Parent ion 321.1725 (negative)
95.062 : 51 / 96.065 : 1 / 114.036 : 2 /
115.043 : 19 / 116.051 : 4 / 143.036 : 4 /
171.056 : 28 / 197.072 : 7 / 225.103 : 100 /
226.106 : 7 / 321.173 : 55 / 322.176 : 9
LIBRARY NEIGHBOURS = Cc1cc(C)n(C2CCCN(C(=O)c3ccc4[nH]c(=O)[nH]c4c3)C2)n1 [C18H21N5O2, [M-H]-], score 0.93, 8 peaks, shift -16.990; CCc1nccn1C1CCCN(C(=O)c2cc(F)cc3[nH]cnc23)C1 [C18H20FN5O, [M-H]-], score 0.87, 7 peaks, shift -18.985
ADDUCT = [M-H]-
CANDIDATE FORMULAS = C11H24ClFN8 (+0.4 ppm), C19H22N4O (+1.3 ppm), C17H27N2O2P (-3.8 ppm), C18H26O5 (+5.4 ppm), C13H24F2N4O3 (-5.8 ppm); 25 CHNOPSFCl formulas within 10 ppm
FORMULA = C19H22N4O
FRAGMENTS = 225.103 C14H13N2O-; 197.072 C12H9N2O-; 171.056 C10H7N2O-; 116.051 C8H6N-; 115.043 C8H5N-; 95.062 C5H7N2-
RDBE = 11
SMILES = c1c(C)nn(C2CCCN(C(=O)c3ccc4cc[nH]c4c3)C2)c1C
INSTRUMENT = Bruker timsTOF Pro 2
COLLISION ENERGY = 40 eV
CCS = 182.0
